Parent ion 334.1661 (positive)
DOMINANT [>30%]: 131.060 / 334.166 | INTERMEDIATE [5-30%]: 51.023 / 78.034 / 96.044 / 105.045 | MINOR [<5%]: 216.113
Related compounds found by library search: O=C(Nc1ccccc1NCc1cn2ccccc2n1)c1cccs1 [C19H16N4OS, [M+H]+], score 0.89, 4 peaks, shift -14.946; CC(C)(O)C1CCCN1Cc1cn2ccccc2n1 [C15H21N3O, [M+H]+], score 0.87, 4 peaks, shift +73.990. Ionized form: [M+H]+. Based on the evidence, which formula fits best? C19H19N5O. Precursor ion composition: C19H20N5O+. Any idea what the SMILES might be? c1ccc2oc(N3CCN(Cc4cn5ccccc5n4)CC3)nc2c1. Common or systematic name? 2-[4-({imidazo[1,2-a]pyridin-2-yl}methyl)piperazin-1-yl]-1,3-benzoxazole. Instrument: Orbitrap ID-X, MSn scans merged into one pseudo-MS2. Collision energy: stepped or merged NCE 15/20/40/45/60.
